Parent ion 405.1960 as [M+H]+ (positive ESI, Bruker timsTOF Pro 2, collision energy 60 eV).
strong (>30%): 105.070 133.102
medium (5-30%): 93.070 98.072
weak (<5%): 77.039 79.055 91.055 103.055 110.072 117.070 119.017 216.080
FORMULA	C20H28N4O3S
SMILES	Cc1cccc(C(C)(C)NCC(=O)Nc2cc(C)nn2C2CCS(=O)(=O)C2)c1
